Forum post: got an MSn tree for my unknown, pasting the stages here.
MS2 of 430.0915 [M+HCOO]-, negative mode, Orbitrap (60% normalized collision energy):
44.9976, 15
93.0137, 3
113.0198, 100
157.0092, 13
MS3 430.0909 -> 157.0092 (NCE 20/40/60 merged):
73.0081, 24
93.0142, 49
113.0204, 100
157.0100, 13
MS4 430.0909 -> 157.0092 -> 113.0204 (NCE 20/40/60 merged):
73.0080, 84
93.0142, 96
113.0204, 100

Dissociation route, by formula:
C19H16F4NO6- -(C9H14F3NO5)-> C10H2FO-
Q: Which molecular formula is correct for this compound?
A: C18H15F4NO4
Q: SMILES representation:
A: O=C(NCCOCCOC(=O)c1ccc(F)c(F)c1)c1ccc(F)c(F)c1
